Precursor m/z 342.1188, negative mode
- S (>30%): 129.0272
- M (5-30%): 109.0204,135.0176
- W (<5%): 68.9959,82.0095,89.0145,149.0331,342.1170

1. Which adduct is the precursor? [M-H]-
2. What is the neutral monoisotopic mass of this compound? 343.1256
3. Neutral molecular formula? C14H16F3N5O2
4. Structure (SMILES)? Cn1nccc1C1OCCC1NC(=O)Cn1ccc(C(F)(F)F)n1
5. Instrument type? Bruker timsTOF Pro 2
6. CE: 40 eV
7. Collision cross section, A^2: 175.8
